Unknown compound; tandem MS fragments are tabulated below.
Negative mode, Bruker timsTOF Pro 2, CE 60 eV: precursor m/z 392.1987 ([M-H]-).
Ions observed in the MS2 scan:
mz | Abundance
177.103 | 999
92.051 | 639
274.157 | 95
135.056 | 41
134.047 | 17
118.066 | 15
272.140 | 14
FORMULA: C23H27N3O3
SMILES: C(=O)(Cc1ccccc1)N1CCCC1C(=O)Nc1ccc(C(=O)NC(C)C)cc1
